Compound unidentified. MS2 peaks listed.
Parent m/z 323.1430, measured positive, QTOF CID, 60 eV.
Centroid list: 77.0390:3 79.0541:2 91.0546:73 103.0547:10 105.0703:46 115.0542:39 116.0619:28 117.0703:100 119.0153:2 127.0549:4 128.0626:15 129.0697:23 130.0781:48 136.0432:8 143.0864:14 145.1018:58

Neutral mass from [M+H]+: 323.1430 - 1.0073 = 322.1357 Da.
Of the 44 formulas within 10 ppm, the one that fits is C16H22N2O3S (+1.9 ppm, RDBE 7).
How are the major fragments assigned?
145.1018 C11H13+, loss of C5H10N2O3S
130.0781 C10H10+, loss of C6H13N2O3S
117.0703 C9H9+, loss of C7H14N2O3S
116.0619 C9H8+, loss of C7H15N2O3S
115.0542 C9H7+, loss of C7H16N2O3S
105.0703 C8H9+, loss of C8H14N2O3S
91.0546 C7H7+, loss of C9H16N2O3S; benzyl/tropylium
Structural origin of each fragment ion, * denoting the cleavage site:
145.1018 *C1CCCCc2ccccc21
130.0781 *CCCCc1ccccc1*
117.0703 *CCCc1ccccc1*
116.0619 *CCCc1ccccc1*
The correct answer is 3-(1,1-dioxo-1lambda6-thiolan-3-yl)-1-{6,7,8,9-tetrahydro-5H-benzo[7]annulen-5-yl}urea, C16H22N2O3S, SMILES O=C(NC1CCS(=O)(=O)C1)NC1CCCCc2ccccc21.
